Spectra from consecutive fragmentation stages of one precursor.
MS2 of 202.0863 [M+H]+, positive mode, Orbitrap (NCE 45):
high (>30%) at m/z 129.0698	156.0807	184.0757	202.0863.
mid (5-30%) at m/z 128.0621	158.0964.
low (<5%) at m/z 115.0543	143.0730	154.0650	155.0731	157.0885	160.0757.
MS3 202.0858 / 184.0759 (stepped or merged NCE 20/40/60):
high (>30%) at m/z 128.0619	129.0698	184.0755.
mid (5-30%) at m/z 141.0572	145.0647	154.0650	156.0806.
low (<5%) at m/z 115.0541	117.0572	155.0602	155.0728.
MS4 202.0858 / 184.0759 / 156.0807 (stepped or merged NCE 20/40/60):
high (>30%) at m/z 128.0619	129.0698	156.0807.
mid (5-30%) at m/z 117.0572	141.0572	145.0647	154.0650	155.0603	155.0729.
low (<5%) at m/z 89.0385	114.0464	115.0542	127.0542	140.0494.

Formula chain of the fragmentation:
C12H12NO2+, minus H2O gives C12H10NO+, minus CO gives C11H10N+
{"formula": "C12H11NO2", "smiles": "Cc1nc2ccccc2c(C)c1C(=O)O", "name": "2,4-dimethylquinoline-3-carboxylic Acid"}
